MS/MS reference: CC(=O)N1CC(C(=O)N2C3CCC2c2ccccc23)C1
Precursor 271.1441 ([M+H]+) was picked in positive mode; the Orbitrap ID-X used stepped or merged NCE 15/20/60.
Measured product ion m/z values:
# peak_mz;norm. int.;annotation
143.081;1000;C6H11N2O2+
129.070;906;C10H9+
128.062;359;C10H8+
102.055;353;
55.018;333;C3H3O+
72.044;280;C3H6NO+
101.071;277;C4H9N2O+
114.055;145;C5H8NO2+
126.055;76;C6H8NO2+
145.064;69;
271.145;64;
84.044;45;C4H6NO+
